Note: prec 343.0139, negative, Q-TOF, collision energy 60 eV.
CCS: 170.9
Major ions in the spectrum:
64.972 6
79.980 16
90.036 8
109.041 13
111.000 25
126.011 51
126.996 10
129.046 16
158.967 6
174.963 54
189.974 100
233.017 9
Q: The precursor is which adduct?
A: [M-H]-
Q: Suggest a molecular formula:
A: C11H12ClF3N2O3S
Q: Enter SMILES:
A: O=C(CC(F)(F)F)NCCNS(=O)(=O)c1cccc(Cl)c1
